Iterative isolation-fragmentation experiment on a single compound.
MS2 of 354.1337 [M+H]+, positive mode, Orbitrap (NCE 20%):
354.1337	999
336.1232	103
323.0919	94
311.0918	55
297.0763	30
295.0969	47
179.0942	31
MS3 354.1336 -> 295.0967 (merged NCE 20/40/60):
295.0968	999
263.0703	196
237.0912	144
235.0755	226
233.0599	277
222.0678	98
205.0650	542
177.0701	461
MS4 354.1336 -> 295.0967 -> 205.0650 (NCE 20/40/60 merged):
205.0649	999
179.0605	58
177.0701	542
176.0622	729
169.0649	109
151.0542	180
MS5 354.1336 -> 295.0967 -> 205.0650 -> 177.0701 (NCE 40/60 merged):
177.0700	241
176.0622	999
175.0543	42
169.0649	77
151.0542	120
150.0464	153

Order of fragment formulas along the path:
C20H20NO5+ -(C2H5NO)-> C18H15O4+ -(C3H6O3)-> C15H9O+ -(CO)-> C14H9+
{"formula": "C20H19NO5", "smiles": "COc1cc2c(cc1O)C1(Cc3ccc4c(c3C1=O)OCO4)N(C)CC2", "name": "Parfumine", "main_genus": "Fumaria"}
